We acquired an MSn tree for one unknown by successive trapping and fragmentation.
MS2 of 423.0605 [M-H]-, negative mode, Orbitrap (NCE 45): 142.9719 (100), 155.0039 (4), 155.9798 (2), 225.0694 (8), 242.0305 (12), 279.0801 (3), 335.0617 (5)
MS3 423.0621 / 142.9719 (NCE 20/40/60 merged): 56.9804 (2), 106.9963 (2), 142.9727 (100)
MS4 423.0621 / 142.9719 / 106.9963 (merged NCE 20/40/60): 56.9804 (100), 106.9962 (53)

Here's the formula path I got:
C19H20ClN2O3S2-, minus C13H16N2O3S gives C6H4ClS-, minus ClH gives C6H3S-
Suggest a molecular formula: C19H21ClN2O3S2. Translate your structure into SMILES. CC(Sc1ccc(Cl)cc1)C(=O)Nc1ccc(S(=O)(=O)N2CCCC2)cc1. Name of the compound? 2-[(4-chlorophenyl)sulfanyl]-N-[4-(1-pyrrolidinylsulfonyl)phenyl]propanamide.
